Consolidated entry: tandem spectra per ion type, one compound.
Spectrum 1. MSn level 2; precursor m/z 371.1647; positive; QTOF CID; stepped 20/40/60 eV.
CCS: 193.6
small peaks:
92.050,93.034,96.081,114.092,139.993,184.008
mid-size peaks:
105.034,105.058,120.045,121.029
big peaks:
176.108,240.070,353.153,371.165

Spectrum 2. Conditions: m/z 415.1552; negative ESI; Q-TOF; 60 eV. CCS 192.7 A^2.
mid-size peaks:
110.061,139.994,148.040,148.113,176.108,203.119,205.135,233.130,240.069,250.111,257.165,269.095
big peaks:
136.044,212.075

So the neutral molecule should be 370.1574 from 371.1647 as [M+H]+; 370.1570 from 415.1552 as [M+HCOO]-.
{"formula": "C17H26N2O5S", "fragments": "from the [M+H]+ precursor, 353.153 C17H25N2O4S+; 240.070 C11H14NO3S+; 176.108 C11H14NO+; 121.029 C7H5O2+; 120.045 C7H6NO+", "smiles": "CC(C)CNS(=O)(=O)c1ccc(C(=O)N2CCC(CO)C(O)C2)cc1"}
